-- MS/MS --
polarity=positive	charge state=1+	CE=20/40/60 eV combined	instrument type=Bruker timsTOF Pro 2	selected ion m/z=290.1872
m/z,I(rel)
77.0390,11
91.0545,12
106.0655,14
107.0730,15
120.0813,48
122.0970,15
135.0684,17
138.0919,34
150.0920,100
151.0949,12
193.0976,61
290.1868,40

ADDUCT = [M+H]+
FORMULA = C16H23N3O2
NAME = 1-[(2-methoxy-4,6-dimethylpyridin-3-yl)methyl]-3,3-bis(prop-2-en-1-yl)urea
SMILES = C=CCN(CC=C)C(=O)NCc1c(C)cc(C)nc1OC
